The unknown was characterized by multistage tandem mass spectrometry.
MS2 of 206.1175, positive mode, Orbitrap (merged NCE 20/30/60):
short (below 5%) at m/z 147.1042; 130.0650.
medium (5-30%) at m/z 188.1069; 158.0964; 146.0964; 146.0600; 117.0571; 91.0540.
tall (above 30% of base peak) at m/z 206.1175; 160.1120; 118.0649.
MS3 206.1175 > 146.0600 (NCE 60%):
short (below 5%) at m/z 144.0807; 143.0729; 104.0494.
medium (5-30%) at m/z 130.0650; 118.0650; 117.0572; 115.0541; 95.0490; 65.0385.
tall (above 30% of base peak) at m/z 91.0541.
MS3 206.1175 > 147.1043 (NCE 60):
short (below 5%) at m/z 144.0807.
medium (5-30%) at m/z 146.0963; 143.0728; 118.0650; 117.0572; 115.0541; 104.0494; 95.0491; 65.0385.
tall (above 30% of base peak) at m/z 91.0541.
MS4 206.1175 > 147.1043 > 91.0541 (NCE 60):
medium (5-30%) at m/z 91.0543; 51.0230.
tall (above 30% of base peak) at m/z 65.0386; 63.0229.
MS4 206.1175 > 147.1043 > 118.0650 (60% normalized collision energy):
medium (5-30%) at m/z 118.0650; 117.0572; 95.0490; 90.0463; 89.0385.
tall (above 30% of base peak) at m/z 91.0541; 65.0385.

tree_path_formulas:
C12H16NO2+ -(C3H8O)-> C9H8NO+
C12H16NO2+ -(C2H3O2)-> C10H13N+ -(C3H6N)-> C7H7+
C12H16NO2+ -(C2H3O2)-> C10H13N+ -(C2H5)-> C8H8N+
1. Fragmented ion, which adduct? [M+H]+
2. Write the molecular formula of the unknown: C12H15NO2
3. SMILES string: O=C(O)Cc1ccccc1N1CCCC1
4. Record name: 2-[2-(pyrrolidin-1-yl)phenyl]acetic acid
